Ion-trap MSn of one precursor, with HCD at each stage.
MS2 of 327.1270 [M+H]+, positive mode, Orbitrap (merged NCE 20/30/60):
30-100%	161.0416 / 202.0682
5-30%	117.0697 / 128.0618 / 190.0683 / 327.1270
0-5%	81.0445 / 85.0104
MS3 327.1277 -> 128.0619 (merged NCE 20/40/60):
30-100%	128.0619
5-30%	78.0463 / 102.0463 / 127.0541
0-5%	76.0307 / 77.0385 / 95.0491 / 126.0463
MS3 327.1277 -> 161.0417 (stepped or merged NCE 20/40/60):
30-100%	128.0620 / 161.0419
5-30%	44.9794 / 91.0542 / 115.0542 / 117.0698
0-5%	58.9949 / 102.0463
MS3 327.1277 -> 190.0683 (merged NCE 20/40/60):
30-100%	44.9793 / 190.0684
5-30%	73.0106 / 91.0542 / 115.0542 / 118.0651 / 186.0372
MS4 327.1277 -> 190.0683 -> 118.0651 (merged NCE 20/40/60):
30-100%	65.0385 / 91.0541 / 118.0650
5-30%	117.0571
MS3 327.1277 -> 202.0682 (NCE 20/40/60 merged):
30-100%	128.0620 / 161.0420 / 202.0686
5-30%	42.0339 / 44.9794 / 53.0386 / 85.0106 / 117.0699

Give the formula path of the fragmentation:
C17H19N4OS+ -(C6H7N3O)-> C11H12NS+
C17H19N4OS+ -(C5H7N3O)-> C12H12NS+
{"formula": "C17H18N4OS", "smiles": "Cc1ccccc1-c1nc(C)c(CNC(=O)Cn2cccn2)s1"}
